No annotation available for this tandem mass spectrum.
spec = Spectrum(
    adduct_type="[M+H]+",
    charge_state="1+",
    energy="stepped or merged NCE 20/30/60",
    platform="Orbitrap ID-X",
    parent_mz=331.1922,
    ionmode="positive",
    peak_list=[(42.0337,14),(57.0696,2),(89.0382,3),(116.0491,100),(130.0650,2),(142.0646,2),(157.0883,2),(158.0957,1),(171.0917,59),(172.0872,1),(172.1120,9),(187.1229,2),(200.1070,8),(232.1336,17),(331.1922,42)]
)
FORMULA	C21H22N4
SMILES	CC(C)c1nc2ccccc2n1C1CN(Cc2cccc(C#N)c2)C1
